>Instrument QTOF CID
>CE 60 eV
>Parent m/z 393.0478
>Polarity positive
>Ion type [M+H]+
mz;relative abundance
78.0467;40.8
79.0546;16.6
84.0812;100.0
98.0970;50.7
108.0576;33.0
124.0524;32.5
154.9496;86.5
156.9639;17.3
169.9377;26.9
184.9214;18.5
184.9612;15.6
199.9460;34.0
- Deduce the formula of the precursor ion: C14H22BrN2O4S+
- Neutral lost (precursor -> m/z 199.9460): C7H17N2O2S
- Diagnostic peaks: 84.0812 = tetrahydropyridinium (piperidine type)
- what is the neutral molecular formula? C14H21BrN2O4S
- How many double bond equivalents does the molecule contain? 5
- Structure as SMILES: COc1cc(OC)c(S(=O)(=O)NCC2CCCCN2)cc1Br
